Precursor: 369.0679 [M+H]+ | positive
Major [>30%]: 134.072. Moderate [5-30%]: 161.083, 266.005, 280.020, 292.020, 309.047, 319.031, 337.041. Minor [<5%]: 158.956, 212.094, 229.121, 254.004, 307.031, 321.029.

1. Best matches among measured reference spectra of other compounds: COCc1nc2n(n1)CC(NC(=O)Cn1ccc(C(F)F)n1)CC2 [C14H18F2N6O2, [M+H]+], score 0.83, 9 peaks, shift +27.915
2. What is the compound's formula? C13H17BrN6O2
3. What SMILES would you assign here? COCc1nc2n(n1)CC(NC(=O)Cn1cc(Br)cn1)CC2
4. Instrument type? Bruker timsTOF Pro 2
5. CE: 40 eV
6. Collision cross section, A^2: 179.5
